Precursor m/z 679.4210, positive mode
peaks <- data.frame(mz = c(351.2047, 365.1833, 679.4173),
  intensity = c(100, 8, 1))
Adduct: [2M+Na]+
Formula: C20H28N2O2
Rdbe: 8
Instrument: Bruker timsTOF Pro 2
Collision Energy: 20 eV
Ccs: 259.6
